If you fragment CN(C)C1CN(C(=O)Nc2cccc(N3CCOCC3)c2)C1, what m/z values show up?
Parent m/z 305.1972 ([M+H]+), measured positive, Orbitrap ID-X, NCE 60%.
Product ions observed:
• 58.065 → 100,
• 161.071 → 42,
• 72.081 → 25,
• 84.081 → 22,
• 205.097 → 14,
• 56.049 → 12,
• 46.065 → 10,
• 160.063 → 7
